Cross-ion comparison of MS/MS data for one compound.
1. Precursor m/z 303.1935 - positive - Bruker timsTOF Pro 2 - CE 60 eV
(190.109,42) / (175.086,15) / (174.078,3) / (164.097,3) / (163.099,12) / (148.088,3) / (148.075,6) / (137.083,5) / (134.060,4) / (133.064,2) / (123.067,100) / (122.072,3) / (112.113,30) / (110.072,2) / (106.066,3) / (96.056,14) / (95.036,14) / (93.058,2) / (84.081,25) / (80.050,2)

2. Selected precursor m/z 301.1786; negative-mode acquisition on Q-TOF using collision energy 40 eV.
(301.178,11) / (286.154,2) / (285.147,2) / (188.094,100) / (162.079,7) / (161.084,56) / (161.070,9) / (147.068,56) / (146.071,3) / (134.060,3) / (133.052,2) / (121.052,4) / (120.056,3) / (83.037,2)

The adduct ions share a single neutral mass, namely 302.1862 from 303.1935 as [M+H]+, 302.1859 from 301.1786 as [M-H]-.
{"formula": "C15H22N6O", "fragments": "from the [M-H]- precursor, 188.094 C9H10N5-; 162.079 C7H8N5-; 161.084 C8H9N4-; 147.068 C7H7N4-; 121.052 C5H5N4-", "smiles": "n12ncnc1nc(CC)cc2NC(C)C(=O)N1CCCCC1"}
